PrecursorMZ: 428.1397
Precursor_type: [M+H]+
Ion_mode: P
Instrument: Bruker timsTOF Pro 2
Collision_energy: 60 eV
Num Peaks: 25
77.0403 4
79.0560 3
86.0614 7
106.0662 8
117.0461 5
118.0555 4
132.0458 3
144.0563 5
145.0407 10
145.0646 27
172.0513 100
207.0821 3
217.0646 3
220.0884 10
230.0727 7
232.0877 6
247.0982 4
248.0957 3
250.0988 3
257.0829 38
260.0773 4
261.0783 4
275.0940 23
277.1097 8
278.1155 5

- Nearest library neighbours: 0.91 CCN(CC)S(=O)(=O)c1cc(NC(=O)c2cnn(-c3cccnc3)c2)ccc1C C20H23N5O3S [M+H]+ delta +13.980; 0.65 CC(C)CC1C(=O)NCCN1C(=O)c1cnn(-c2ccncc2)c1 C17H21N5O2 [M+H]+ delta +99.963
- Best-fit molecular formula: C20H21N5O4S
- Annotated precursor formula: C20H22N5O4S+
- Product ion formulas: 277.1097 C16H13N4O+, 275.0940 C16H11N4O+, 257.0829 C16H9N4+, 172.0513 C9H6N3O+, 144.0563 C8H6N3+, 106.0662 C7H8N+, 86.0614 C4H8NO+, 77.0403 C6H5+
- Precursor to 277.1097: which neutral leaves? C4H9NO3S
- Molecule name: N-[4-methyl-3-(morpholine-4-sulfonyl)phenyl]-1-(pyridin-3-yl)-1H-pyrazole-4-carboxamide
- Best-matching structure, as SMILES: Cc1ccc(NC(=O)c2cnn(-c3cccnc3)c2)cc1S(=O)(=O)N1CCOCC1
